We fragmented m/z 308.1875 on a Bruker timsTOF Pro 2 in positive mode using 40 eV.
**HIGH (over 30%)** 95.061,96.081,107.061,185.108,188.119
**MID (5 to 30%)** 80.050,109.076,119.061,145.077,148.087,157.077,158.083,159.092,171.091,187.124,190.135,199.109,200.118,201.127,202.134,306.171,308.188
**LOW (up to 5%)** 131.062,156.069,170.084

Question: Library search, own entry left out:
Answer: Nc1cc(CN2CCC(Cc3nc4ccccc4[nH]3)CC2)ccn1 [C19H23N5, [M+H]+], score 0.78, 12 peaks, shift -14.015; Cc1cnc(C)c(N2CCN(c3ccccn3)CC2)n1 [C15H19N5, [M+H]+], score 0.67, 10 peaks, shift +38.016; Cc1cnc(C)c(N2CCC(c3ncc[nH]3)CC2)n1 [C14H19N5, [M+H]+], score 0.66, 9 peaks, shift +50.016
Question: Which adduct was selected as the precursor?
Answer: [M+H]+
Question: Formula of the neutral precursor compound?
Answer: C18H21N5
Question: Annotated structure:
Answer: Nc1cc(CN2CCC(c3nc4ccccc4[nH]3)CC2)ccn1
